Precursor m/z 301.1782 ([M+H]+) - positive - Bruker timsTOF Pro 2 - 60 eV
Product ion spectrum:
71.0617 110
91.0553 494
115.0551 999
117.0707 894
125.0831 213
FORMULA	C15H20N6O
SMILES	CC1c2ccccc2CN1C(=O)NCc1nnc(N(C)C)[nH]1
NAME	(1R)-N-{[5-(dimethylamino)-4H-1,2,4-triazol-3-yl]methyl}-1-methyl-2,3-dihydro-1H-isoindole-2-carboxamide
